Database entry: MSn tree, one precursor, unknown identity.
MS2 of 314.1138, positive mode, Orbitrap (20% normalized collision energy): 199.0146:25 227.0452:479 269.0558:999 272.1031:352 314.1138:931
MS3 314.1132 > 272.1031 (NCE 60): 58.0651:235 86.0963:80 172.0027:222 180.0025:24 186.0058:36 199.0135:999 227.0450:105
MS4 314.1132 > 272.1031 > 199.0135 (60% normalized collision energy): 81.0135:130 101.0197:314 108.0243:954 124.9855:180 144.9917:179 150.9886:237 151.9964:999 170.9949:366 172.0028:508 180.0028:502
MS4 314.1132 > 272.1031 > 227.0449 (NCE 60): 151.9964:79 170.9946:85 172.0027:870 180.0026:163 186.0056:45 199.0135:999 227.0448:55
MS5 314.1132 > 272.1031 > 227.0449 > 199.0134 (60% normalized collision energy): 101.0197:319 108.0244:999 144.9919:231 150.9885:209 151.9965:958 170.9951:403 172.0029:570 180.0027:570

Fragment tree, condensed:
C14H18F2N3OS+ -(C2H2O)-> C12H16F2N3S+ -(C4H11N)-> C8H5F2N2S+
C14H18F2N3OS+ -(C2H2O)-> C12H16F2N3S+ -(C2H7N)-> C10H9F2N2S+ -(C2H4)-> C8H5F2N2S+
Q: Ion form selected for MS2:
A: [M+H]+
Q: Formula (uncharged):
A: C14H17F2N3OS
Q: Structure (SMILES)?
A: C(CCN(C)C)N(C(C)=O)c1nc2c(F)cc(F)cc2s1
